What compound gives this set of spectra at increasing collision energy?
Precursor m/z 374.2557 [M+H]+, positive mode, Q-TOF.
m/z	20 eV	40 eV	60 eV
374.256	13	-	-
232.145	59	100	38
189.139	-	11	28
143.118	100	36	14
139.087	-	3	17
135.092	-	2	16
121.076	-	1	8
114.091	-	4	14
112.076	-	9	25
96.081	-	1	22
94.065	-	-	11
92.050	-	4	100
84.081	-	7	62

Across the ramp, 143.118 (C7H15N2O+) is the base peak at the low end and 92.050 (C6H6N+) at the high end.
Which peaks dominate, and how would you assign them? 232.145 C13H18N3O+; 189.139 C12H17N2+; 143.118 C7H15N2O+; 139.087 C7H11N2O+; 135.092 C8H11N2+; 114.091 C6H12NO+; 112.076 C6H10NO+; 96.081 C6H10N+
Suggest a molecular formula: C20H31N5O2
Top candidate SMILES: CNC(=O)C1CCCN(C(=O)NCC2CCN(Cc3ccncc3)CC2)C1
